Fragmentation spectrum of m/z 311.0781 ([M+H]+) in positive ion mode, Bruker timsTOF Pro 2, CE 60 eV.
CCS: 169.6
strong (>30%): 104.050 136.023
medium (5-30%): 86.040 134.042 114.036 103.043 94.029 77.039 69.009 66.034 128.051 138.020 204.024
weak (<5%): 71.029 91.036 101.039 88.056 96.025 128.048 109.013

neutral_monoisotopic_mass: 310.0700
Which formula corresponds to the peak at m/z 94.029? C5H4NO+
Signature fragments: 77.039 = phenyl
Candidate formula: C13H12F2N4OS
Unsaturation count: 9
Present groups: urea, benzene ring, pyrrolidine
Library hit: 3,3-difluoro-N-(3-phenyl-1,2,4-thiadiazol-5-yl)pyrrolidine-1-carboxamide
Report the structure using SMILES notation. c1cccc(-c2nsc(NC(=O)N3CCC(F)(F)C3)n2)c1
